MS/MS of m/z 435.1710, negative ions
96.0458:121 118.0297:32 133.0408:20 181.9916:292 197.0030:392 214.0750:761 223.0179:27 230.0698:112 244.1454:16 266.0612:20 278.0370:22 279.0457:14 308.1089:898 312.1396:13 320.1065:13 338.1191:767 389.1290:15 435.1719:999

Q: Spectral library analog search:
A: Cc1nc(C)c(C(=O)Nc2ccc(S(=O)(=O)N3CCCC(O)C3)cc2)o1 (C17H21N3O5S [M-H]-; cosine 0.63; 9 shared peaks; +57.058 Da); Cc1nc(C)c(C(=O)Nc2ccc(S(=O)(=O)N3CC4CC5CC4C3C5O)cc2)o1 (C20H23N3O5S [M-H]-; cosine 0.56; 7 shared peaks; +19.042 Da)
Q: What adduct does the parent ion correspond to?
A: [M-H]-
Q: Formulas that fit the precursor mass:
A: C20H28N4O5S (+0.5 ppm), C17H32ClF3N2O3S (+1.9 ppm), C16H24N10O3S (+6.7 ppm), C15H26F2N8O3S (-7.8 ppm); 190 CHNOPSFCl formulas within 10 ppm
Q: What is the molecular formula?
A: C20H28N4O5S
Q: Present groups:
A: amide; alcohol; tertiary amine; sulfonamide; benzene ring; piperazine
Q: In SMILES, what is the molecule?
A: CCC(CO)N1CCN(S(=O)(=O)c2ccc(NC(=O)c3oc(C)nc3C)cc2)CC1
Q: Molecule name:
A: N-(4-{[4-(1-hydroxybutan-2-yl)piperazin-1-yl]sulfonyl}phenyl)-2,4-dimethyl-1,3-oxazole-5-carboxamide
Q: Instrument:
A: Bruker timsTOF Pro 2
Q: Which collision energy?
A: 40 eV
Q: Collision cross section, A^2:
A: 204.1
